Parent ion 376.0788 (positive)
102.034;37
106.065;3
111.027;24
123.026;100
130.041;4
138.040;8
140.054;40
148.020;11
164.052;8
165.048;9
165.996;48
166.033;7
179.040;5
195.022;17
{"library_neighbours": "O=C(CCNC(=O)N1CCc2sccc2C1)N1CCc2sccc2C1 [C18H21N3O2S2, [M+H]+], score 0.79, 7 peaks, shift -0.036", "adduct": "[M+H]+", "formula": "C17H17N3O3S2", "smiles": "N#Cc1ccc(S(=O)(=O)NCCC(=O)N2CCc3sccc3C2)cc1", "instrument": "Bruker timsTOF Pro 2", "collision_energy": "40 eV", "ccs": "191.8"}
